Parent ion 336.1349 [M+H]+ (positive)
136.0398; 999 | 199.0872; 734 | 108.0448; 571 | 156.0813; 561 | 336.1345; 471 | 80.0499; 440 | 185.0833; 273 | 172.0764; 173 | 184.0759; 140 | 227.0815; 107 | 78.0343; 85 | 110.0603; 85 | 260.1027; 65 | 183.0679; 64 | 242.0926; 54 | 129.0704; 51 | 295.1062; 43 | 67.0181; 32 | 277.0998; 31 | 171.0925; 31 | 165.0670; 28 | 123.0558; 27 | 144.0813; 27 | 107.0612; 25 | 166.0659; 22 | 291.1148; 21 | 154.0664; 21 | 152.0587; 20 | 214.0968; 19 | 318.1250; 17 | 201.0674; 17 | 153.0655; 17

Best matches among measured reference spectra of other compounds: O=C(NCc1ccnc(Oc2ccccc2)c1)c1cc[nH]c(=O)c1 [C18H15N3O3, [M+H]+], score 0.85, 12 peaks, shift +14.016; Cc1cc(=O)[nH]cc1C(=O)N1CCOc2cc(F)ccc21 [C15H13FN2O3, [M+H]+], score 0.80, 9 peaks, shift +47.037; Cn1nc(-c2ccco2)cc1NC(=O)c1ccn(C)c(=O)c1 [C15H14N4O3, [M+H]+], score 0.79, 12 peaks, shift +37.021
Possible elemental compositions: C19H17N3O3 (+1.9 ppm), C16H21ClF3NO (+3.7 ppm), C16H21N3O3S (-8.2 ppm); 59 CHNOPSFCl formulas within 10 ppm
Identify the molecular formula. C19H17N3O3
Peak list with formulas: 199.0872 C12H11N2O+, 185.0833 C12H11NO+, 184.0759 C12H10NO+, 172.0764 C11H10NO+, 156.0813 C11H10N+, 136.0398 C7H6NO2+, 108.0448 C6H6NO+, 80.0499 C5H6N+
double_bond_equivalents: 13
Elucidated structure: Cn1ccc(C(=O)NCc2ccnc(Oc3ccccc3)c2)cc1=O
Instrument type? Bruker timsTOF Pro 2
Collision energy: 40 eV
CCS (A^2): 180.4
